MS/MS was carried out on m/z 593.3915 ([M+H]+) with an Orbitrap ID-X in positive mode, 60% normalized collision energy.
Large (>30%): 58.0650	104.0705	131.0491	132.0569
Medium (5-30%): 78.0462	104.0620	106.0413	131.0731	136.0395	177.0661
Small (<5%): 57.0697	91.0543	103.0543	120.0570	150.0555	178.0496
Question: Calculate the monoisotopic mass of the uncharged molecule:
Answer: 592.3836
Question: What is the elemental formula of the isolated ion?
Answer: C31H53N4O7+
Question: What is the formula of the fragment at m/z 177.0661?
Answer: C9H9N2O2+
Question: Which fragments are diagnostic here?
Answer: 91.0543 = benzyl/tropylium; 58.0650 = dimethyliminium; 57.0697 = butyl cation
Question: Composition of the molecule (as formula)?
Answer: C31H52N4O7
Question: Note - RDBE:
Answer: 8
Question: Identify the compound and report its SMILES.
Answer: CCCCCCCCCCCCCC(=O)NC(COC(=O)CN(C)C)C(OC(=O)CN(C)C)c1ccc([N+](=O)[O-])cc1
